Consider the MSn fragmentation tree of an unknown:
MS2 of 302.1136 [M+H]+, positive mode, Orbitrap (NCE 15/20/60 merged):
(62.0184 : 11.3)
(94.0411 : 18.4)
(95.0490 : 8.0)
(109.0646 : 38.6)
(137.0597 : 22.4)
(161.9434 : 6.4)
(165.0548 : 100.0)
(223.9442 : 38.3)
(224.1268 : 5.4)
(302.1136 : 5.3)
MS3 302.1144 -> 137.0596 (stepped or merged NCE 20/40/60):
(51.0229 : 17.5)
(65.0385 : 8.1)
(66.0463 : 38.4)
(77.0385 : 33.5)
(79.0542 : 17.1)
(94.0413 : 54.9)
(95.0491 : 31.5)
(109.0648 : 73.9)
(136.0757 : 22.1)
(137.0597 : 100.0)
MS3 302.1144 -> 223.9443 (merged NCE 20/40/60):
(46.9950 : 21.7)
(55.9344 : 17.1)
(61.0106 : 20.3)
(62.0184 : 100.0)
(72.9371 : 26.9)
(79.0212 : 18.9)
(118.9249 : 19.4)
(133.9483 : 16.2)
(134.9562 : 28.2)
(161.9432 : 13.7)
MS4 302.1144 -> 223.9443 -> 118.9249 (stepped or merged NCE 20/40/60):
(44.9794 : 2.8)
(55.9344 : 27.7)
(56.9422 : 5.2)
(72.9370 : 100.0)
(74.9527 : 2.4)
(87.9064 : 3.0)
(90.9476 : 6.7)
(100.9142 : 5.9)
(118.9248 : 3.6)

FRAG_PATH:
C15H16N3O4+ -(C7H7N3O2)-> C8H9O2+
{"formula": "C15H15N3O4", "smiles": "COc1ccc(C(NC(=O)c2cc(C)ncn2)C(=O)O)cc1"}
